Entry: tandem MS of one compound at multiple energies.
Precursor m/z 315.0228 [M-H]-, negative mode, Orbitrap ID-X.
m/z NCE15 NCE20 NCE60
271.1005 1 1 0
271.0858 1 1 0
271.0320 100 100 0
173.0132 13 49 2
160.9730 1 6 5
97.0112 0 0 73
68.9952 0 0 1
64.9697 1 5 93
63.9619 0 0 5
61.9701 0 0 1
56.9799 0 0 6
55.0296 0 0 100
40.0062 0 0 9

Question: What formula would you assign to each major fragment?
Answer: 271.0320 C9H11N4O2S2-, 173.0132 C4H5N4O2S-, 97.0112 C5H5S-, 64.9697 HO2S-
Question: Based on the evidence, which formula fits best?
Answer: C10H12N4O4S2
Question: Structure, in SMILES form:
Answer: Cc1csc(C(=O)O)c1S(=O)(=O)NCc1nncn1C
